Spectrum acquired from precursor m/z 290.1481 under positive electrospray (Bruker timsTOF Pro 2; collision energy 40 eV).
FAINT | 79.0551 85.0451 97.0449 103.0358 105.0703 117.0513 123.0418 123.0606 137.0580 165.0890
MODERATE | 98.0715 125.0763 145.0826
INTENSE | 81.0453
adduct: [M+H]+
formula: C13H18F3N3O
name: N-[(1H-imidazol-2-yl)methyl]-2-[4-(trifluoromethyl)cyclohexyl]acetamide
smiles: O=C(CC1CCC(C(F)(F)F)CC1)NCc1ncc[nH]1
